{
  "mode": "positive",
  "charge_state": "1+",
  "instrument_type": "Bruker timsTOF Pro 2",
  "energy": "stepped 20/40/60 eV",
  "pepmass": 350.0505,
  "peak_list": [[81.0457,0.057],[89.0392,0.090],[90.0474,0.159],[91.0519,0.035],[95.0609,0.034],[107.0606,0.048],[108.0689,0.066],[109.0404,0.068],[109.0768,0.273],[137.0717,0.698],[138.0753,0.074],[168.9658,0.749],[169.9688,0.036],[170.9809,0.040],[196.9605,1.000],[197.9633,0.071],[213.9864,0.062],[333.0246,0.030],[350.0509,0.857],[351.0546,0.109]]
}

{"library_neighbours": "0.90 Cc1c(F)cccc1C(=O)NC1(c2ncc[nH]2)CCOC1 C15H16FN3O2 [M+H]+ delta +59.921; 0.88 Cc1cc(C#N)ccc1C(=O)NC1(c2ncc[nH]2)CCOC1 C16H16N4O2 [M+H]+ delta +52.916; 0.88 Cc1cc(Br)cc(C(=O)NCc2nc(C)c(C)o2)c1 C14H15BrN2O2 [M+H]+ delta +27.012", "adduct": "[M+H]+", "formula": "C15H16BrN3O2", "fragments": "196.9605 C8H6BrO+, 168.9658 C7H6Br+, 137.0717 C7H9N2O+, 109.0768 C6H9N2+, 109.0404 C5H5N2O+, 108.0689 C6H8N2+, 90.0474 C7H6+, 89.0392 C7H5+", "smiles": "Cc1c(Br)cccc1C(=O)NC1(c2ncc[nH]2)CCOC1"}
